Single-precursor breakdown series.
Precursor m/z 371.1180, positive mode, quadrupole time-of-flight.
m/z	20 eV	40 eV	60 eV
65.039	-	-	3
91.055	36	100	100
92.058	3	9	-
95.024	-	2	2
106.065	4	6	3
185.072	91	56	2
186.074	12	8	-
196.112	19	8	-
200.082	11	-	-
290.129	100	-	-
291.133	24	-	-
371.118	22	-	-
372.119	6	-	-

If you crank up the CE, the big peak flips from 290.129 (C18H16N3O+) to 91.055 (C7H7+).
1. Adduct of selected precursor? [M+H]+
2. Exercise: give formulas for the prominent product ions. 290.129 C18H16N3O+; 200.082 C11H10N3O+; 185.072 C11H9N2O+; 91.055 C7H7+
3. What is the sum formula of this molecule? C18H18N4O3S
4. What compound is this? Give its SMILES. NS(=O)(=O)Cc1ccc(NC(=O)c2cnn(Cc3ccccc3)c2)cc1
